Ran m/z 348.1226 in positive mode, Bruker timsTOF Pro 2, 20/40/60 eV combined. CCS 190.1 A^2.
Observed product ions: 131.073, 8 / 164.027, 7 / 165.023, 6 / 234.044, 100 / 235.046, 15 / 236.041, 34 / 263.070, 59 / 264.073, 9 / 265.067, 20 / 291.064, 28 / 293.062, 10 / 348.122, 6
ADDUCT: [M+H]+
NEUTRAL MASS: 347.1149
PRECURSOR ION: C16H19ClN5O2+
FRAGMENTS: 291.064 C13H12ClN4O2+; 263.070 C12H12ClN4O+; 234.044 C11H9ClN3O+
FORMULA: C16H18ClN5O2
RDBE: 10
GROUPS: lactam; urea; benzene ring; pyrazole; aryl chloride
SMILES: CCN1CN(C(=O)Nc2cc(C)n(-c3cccc(Cl)c3)n2)CC1=O
